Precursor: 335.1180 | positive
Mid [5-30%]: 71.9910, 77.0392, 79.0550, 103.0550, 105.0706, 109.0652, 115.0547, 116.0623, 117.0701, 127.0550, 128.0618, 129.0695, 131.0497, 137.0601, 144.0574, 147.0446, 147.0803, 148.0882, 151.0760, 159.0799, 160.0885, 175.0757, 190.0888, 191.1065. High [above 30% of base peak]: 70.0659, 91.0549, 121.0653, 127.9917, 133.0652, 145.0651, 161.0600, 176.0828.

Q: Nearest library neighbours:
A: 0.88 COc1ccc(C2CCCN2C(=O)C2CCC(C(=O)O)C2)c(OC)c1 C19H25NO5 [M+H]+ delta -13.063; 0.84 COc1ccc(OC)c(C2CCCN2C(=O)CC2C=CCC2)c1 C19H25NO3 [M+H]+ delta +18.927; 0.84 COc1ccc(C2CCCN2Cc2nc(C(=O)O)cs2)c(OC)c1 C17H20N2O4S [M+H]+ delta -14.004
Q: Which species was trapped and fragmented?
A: [M+H]+
Q: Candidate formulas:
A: C15H18N4O3S (+2.3 ppm), C12H16F6N2O2 (-2.6 ppm), C10H18F4N4O2S (+6.2 ppm), C19H20ClFO2 (-8.6 ppm); 79 CHNOPSFCl formulas within 10 ppm
Q: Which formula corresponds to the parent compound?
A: C15H18N4O3S
Q: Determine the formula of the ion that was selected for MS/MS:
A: C15H19N4O3S+
Q: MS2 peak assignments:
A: 161.0600 C10H9O2+, 127.9917 C3H2N3OS+, 121.0653 C8H9O+, 91.0549 C7H7+, 70.0659 C4H8N+
Q: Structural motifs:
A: methoxy, urea, benzene ring, pyrrolidine
Q: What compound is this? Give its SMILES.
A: COc1ccc(C2CCCN2C(=O)Nc2cnns2)c(OC)c1
Q: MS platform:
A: Bruker timsTOF Pro 2
Q: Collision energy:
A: 60 eV
Q: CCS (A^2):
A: 176.5
